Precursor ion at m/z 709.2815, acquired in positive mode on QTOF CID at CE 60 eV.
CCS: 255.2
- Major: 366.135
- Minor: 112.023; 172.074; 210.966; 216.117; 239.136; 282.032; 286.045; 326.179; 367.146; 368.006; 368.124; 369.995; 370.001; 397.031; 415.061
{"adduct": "[2M+Na]+", "formula": "C17H21N5OS", "smiles": "Cc1csc(CNC(=O)c2cc(C(C)C)nc3c2c(C)nn3C)n1", "name": "1,3-dimethyl-N-[(4-methyl-1,3-thiazol-2-yl)methyl]-6-(propan-2-yl)-1H-pyrazolo[3,4-b]pyridine-4-carboxamide"}
